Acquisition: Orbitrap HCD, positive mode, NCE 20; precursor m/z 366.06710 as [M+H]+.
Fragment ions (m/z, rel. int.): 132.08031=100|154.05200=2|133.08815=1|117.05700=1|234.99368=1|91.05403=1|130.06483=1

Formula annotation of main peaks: 132.08031 C9H10N+. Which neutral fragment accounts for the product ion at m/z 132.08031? C7H7ClN2O3S. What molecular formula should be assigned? C16H16ClN3O3S. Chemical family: Benzenoids > Benzene and substituted derivatives > Benzenesulfonamides. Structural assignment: O=S(N)(=O)c1cc(C(=O)NN2c3ccccc3CC2C)ccc1Cl. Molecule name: Indapamide.
